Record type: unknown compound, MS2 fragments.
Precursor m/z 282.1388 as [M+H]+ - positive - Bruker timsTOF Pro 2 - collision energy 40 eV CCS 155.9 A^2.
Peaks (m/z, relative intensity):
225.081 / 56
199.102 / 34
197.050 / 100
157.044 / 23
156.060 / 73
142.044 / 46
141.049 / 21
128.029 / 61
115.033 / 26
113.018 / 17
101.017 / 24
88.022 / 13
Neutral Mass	281.1310
Precursor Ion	C12H20N5OS+
Fragments	197.050 C7H9N4OS+; 156.060 C6H10N3S+; 128.029 C4H6N3S+
Formula	C12H19N5OS
Rdbe	6
Groups	aniline nitrogen, urea
Smiles	Cc1nsc(N2CCCN(C(=O)NC3CC3)CC2)n1
